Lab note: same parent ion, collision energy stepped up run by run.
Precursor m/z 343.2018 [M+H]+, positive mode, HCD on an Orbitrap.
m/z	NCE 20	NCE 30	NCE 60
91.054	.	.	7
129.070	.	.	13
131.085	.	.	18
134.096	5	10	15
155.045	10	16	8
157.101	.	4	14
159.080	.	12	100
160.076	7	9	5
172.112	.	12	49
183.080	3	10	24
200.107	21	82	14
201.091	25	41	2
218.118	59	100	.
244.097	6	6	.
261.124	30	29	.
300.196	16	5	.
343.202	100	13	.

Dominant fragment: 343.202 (C20H27N2O3+) at low energy, 159.080 (C11H11O+) at high energy.
Determine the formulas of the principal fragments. 300.196 C19H26NO2+; 261.124 C14H17N2O3+; 218.118 C13H16NO2+; 201.091 C13H13O2+; 200.107 C13H14NO+; 183.080 C13H11O+; 172.112 C12H14N+; 159.080 C11H11O+
Which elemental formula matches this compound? C20H26N2O3
Structure, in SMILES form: CCc1ccc(C2NC(=O)NC(C)=C2C(=O)OC2CCCCC2)cc1
